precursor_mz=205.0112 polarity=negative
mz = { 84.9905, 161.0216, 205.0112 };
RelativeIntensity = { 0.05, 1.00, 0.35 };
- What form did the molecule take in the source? [M-H]-
- Best-fit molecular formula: C8H5F3O3
- Can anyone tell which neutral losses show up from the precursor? CO2 (carbon dioxide) to 161.0216
- Can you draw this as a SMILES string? O=C(O)c1cc(O)cc(C(F)(F)F)c1
- Instrument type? Orbitrap ID-X
- Collision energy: NCE 20
